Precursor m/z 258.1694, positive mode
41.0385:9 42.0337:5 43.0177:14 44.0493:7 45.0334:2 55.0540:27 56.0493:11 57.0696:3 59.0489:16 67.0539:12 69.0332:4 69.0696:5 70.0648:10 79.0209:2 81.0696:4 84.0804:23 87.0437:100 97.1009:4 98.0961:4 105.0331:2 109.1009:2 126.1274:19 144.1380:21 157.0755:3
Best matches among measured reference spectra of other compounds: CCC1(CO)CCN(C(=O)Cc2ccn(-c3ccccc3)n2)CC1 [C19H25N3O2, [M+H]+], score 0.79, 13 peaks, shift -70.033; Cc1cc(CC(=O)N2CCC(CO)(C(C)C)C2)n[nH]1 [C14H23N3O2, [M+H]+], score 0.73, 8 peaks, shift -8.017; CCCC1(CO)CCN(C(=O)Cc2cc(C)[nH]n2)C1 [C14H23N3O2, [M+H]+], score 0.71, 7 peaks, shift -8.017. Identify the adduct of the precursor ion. [M+H]+. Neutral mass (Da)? 257.1627. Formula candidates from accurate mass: C13H23NO4 (-2.3 ppm), C14H24FNS (+3.0 ppm). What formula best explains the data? C13H23NO4. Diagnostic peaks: 84.0804 = tetrahydropyridinium (piperidine type). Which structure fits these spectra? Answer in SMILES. CCC1(CO)CCN(C(=O)C2COCCO2)CC1. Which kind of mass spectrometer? Orbitrap ID-X. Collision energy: 60% (normalized).
